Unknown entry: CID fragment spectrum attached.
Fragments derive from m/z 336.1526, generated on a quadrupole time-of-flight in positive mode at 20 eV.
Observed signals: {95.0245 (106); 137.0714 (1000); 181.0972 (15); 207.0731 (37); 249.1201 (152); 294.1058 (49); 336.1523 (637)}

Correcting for [M+H]+, the parent compound comes out at 336.1526 - 1.0073 = 335.1453 Da.
At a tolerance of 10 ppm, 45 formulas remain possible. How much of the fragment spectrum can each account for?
C12H17N9O3 -0.3 ppm, 100%
C17H19F2N3O2 +2.4 ppm, 100%
C11H21N5O7 +3.7 ppm, 100%
Fragment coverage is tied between C17H19F2N3O2 and C12H17N9O3; the assignment is C17H19F2N3O2 (+2.4 ppm, RDBE 9).
Annotated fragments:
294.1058 C14H14F2N3O2+, loss of propene (C3H6)
137.0714 C7H9N2O+, loss of C10H11F2NO
95.0245 C4H3N2O+, loss of C13H17F2NO
The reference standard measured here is 2-(3,4-difluorophenyl)-4-[1-(propan-2-yl)-1H-pyrazole-4-carbonyl]morpholine, C17H19F2N3O2, CC(C)n1cc(C(=O)N2CCOC(c3ccc(F)c(F)c3)C2)cn1.
